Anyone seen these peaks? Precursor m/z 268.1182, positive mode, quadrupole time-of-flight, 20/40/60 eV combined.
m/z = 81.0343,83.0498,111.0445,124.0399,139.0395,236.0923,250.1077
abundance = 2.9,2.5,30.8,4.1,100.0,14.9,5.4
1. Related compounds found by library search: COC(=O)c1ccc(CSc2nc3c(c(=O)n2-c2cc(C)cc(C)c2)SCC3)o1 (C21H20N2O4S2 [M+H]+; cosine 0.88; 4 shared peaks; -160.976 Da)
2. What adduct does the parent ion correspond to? [M+H]+
3. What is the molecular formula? C13H17NO5
4. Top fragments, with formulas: 236.0923 C12H14NO4+; 139.0395 C7H7O3+; 111.0445 C6H7O2+
5. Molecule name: (1S,3R)-3-[5-(methoxymethyl)furan-2-amido]cyclopentane-1-carboxylic acid
6. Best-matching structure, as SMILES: COCc1ccc(C(=O)NC2CCC(C(=O)O)C2)o1
